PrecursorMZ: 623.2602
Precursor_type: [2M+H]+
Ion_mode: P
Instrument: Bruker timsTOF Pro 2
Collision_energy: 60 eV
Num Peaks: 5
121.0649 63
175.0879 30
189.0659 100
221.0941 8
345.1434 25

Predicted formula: C17H17N3O3. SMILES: COc1cccc(Cc2noc(-c3noc4c3CCCC4)n2)c1.
